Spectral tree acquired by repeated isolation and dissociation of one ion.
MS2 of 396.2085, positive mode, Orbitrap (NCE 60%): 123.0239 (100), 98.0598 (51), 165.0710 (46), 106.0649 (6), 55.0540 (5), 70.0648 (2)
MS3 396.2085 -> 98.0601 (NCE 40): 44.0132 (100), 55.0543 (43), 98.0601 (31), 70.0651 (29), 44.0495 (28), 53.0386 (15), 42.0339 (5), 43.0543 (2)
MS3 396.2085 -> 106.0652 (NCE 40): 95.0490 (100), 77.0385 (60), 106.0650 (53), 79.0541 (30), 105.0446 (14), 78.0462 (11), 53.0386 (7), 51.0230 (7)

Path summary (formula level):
C23H27FN3O2+ -(C18H19FN2O)-> C5H8NO+
C23H27FN3O2+ -(C16H19FN2O2)-> C7H8N+
Q: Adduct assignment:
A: [M+H]+
Q: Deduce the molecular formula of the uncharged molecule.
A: C23H26FN3O2
Q: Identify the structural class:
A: Organic oxygen compounds > Organooxygen compounds > Carbonyl compounds
Q: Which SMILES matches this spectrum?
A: O=C(CCCN1CCC2(CC1)C(=O)NCN2c1ccccc1)c1ccc(F)cc1
Q: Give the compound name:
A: spiperone
